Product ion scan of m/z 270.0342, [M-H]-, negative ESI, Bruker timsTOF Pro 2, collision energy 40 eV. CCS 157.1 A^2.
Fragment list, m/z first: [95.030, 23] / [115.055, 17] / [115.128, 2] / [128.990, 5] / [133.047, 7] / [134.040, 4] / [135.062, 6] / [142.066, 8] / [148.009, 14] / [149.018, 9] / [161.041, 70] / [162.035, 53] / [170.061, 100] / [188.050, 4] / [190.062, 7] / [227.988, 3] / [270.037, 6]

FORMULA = C12H11ClFNO3
SMILES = O=C(O)C1CCCN1C(=O)c1cccc(F)c1Cl
